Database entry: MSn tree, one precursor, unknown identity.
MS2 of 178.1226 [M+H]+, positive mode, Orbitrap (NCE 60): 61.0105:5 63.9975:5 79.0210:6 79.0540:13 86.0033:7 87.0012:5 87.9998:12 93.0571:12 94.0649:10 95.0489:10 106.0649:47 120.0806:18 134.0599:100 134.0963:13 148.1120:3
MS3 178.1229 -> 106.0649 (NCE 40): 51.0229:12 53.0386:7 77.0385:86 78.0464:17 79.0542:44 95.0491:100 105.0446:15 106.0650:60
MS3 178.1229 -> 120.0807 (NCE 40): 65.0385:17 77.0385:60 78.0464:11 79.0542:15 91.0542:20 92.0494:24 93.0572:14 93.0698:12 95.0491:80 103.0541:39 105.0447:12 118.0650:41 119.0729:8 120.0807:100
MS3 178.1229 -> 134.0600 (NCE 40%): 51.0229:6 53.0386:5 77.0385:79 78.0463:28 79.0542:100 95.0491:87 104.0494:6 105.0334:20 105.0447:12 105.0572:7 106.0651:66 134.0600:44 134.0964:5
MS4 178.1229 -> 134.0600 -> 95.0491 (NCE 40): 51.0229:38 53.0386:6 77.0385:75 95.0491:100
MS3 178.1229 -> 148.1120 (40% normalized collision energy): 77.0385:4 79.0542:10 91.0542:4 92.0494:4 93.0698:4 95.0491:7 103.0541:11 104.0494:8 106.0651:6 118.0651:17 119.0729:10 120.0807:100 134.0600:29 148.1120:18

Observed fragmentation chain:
C11H16NO+ -(C4H8O)-> C7H8N+
C11H16NO+ -(C3H6O)-> C8H10N+
C11H16NO+ -(C3H8)-> C8H8NO+ -(C2HN)-> C6H7O+
C11H16NO+ -(CH2O)-> C10H14N+
- Identify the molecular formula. C11H15NO
- Assigned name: 4-(Diethylamino)benzaldehyde
- Predicted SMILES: CCN(CC)c1ccc(C=O)cc1
